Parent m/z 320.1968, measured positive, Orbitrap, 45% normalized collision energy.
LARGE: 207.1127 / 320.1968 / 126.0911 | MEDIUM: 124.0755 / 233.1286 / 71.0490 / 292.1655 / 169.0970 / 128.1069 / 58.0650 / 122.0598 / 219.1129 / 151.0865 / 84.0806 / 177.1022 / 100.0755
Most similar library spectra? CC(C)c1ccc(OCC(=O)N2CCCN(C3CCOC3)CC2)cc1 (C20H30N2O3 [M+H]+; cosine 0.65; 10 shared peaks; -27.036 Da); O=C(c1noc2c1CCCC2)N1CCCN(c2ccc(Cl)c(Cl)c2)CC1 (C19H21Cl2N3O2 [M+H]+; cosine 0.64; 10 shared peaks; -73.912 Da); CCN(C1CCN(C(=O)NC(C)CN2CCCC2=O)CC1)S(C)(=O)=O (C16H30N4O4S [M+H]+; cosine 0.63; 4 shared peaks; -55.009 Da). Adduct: [M+H]+. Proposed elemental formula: C17H25N3O3. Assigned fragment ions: 233.1286 C13H17N2O2+; 207.1127 C11H15N2O2+; 126.0911 C7H12NO+; 124.0755 C7H10NO+; 71.0490 C4H7O+. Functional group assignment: amide; tertiary amine. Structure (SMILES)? O1CCC(N2CCCN(C(=O)c3noc4c3CCCC4)CC2)C1.
